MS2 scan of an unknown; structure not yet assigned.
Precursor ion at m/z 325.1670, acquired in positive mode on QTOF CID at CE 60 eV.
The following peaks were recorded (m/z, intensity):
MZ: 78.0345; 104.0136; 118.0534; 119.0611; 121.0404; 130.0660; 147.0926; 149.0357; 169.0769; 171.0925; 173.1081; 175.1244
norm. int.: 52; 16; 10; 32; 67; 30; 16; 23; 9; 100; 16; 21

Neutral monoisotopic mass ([M+H]+): 325.1670 - 1.0073 = 324.1597 Da
Tolerance 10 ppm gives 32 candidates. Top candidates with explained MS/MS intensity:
C15H21FN4O3 -0.1 ppm, 98%
C16H25N2O3P -1.7 ppm, 98%
C18H20N4O2 +3.4 ppm, 100%
C15H24N4O2S -7.0 ppm, 98%
C11H17FN10O +8.1 ppm, 94%
Coverage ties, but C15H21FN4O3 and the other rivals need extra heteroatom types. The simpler C18H20N4O2 is right (+3.4 ppm; RDBE 11).
My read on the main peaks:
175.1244 C11H15N2+, loss of C7H6N2O2
173.1081 C11H13N2+, loss of C7H8N2O2
171.0925 C11H11N2+, loss of C7H10N2O2
149.0357 C7H5N2O2+, loss of C11H16N2
147.0926 C9H11N2+, loss of C9H10N2O2
130.0660 C9H8N+, loss of C9H13N3O2
121.0404 C6H5N2O+, loss of C12H16N2O
119.0611 C7H7N2+, loss of C11H14N2O2
78.0345 C5H4N+, loss of C13H17N3O2
Output: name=N5-[2-(piperidin-1-yl)phenyl]pyridine-2,5-dicarboxamide; formula=C18H20N4O2; smiles=NC(=O)c1ccc(C(=O)Nc2ccccc2N2CCCCC2)cn1
